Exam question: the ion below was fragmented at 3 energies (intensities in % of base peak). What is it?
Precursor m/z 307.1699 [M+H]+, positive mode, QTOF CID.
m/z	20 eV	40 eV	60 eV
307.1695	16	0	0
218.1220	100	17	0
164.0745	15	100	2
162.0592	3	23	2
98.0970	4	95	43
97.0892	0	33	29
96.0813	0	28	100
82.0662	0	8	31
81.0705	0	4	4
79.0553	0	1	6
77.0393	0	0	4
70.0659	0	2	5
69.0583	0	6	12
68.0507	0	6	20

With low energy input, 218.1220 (C10H20NO2S+) is the prominent product ion; with high energy input, 96.0813 (C6H10N+) is.
1. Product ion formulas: 218.1220 C10H20NO2S+; 164.0745 C6H14NO2S+; 162.0592 C6H12NO2S+; 98.0970 C6H12N+; 97.0892 C6H11N+; 96.0813 C6H10N+; 82.0662 C5H8N+; 69.0583 C4H7N+
2. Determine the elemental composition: C13H26N2O4S
3. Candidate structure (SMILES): CCCCS(=O)(=O)N1CCCC(N(C)CC(=O)O)CC1
